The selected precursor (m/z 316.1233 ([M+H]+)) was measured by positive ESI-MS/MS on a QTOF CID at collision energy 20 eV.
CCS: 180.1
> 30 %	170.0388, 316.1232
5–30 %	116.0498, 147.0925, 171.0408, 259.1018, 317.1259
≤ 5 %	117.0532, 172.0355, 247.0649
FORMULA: C15H17N5OS
FRAGMENTS: 259.1018 C13H15N4S+, 247.0649 C11H11N4OS+, 170.0388 C6H8N3OS+, 147.0925 C9H11N2+, 116.0498 C8H6N+
SMILES: CCCc1nsc(NC(=O)N(C)Cc2ccc(C#N)cc2)n1
